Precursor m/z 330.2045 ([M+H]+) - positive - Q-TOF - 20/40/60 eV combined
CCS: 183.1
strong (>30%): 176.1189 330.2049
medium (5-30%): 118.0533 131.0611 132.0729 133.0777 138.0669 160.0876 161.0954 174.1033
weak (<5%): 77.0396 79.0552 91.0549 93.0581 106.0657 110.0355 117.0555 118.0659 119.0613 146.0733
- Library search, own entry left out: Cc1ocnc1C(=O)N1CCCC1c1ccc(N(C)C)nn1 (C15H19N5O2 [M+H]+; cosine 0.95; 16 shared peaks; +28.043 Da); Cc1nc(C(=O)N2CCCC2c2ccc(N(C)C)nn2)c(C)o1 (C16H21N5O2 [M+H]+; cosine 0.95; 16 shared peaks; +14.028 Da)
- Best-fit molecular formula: C16H23N7O
- Fragmentation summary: 176.1189 C10H14N3+, 174.1033 C10H12N3+, 160.0876 C9H10N3+, 146.0733 C8H8N3+, 138.0669 C6H8N3O+, 133.0777 C8H9N2+, 131.0611 C8H7N2+, 118.0533 C7H6N2+
- Top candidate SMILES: CCn1nc(C)c(C(=O)N2CCCC2c2ccc(N(C)C)nn2)n1
